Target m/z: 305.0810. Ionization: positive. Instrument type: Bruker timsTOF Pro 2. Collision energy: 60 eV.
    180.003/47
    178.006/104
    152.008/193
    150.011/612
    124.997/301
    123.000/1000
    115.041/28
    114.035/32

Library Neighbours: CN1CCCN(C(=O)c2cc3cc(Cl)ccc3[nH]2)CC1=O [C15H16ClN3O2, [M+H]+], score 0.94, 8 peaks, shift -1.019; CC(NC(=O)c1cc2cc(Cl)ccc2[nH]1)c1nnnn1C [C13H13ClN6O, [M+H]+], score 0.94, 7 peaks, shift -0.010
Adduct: [M+H]+
Formula: C14H13ClN4O2
Fragments: 178.006 C9H5ClNO+; 150.011 C8H5ClN+; 114.035 C8H4N+
Smiles: Cc1noc(C(C)NC(=O)c2[nH]c3ccccc3c2Cl)n1
